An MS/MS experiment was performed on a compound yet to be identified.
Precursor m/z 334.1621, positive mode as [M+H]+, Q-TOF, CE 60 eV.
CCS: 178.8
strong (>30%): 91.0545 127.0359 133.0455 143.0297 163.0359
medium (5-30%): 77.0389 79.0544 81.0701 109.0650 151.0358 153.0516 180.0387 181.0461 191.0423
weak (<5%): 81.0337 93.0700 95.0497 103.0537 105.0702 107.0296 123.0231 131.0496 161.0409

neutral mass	333.1540
precursor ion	C19H22F2NO2+
fragments	163.0359 C10H5F2+; 153.0516 C9H7F2+; 151.0358 C9H5F2+; 143.0297 C10H4F+; 127.0359 C7H5F2+; 91.0545 C7H7+; 79.0544 C6H7+; 77.0389 C6H5+
diagnostic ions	91.0545 = benzyl/tropylium; 77.0389 = phenyl
formula	C19H21F2NO2
rdbe	9
groups	amide, benzene ring, aryl fluoride
smiles	O=C(NC1C2CCOC2C12CCC2)C1CC1c1cccc(F)c1F
